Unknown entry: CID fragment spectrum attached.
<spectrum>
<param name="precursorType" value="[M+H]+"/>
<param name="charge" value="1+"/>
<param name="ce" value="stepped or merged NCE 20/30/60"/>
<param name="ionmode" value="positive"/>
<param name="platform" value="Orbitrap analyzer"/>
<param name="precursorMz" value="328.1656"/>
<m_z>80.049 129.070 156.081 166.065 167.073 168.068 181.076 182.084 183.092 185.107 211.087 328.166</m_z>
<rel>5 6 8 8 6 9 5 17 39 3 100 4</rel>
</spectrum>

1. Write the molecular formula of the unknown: C18H21N3O3
2. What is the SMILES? O=C(NCC1COCCO1)c1cnn(-c2ccccc2)c1C1CC1
